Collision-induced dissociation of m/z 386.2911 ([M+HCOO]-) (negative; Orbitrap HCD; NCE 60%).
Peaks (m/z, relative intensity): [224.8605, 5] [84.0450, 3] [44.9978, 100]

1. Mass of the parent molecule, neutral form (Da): 341.2930
2. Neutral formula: C20H39NO3
3. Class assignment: Lipids and lipid-like molecules > Sphingolipids > Ceramides
4. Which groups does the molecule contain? amide, alcohol, long alkyl chain
5. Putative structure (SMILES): C(=CC(O)C(CO)NC(C)=O)CCCCCCCCCCCCC
6. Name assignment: N-acetylsphingosine
